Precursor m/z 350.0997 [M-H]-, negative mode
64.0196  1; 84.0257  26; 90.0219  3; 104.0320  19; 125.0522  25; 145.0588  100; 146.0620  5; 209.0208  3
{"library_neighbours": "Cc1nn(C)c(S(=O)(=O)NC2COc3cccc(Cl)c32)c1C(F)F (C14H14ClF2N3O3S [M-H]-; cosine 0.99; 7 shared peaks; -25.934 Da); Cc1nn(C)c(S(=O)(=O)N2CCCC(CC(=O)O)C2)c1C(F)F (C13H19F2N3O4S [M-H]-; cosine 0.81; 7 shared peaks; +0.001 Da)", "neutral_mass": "351.1064", "formula": "C13H19F2N3O4S", "smiles": "Cc1nn(C)c(S(=O)(=O)N2CCCC(C)C2C(=O)O)c1C(F)F", "name": "1-{[4-(difluoromethyl)-1,3-dimethyl-1H-pyrazol-5-yl]sulfonyl}-3-methylpiperidine-2-carboxylic acid", "instrument": "Bruker timsTOF Pro 2", "collision_energy": "40 eV", "ccs": "171.2"}
